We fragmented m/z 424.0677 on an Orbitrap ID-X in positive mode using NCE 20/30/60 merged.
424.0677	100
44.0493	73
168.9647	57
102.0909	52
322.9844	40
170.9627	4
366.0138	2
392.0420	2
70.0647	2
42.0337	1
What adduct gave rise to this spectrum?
[M+H]+
Neutral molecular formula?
C18H22BrN3O2S
What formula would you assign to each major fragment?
168.9647 C7H6Br+, 102.0909 C5H12NO+, 44.0493 C2H6N+
Contained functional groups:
methoxy; tertiary amine; thioether; benzene ring; pyrimidine; aryl bromide
Proposed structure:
C(Sc1nc(=O)c2c([nH]1)CCN(CCCOC)C2)c1cccc(Br)c1
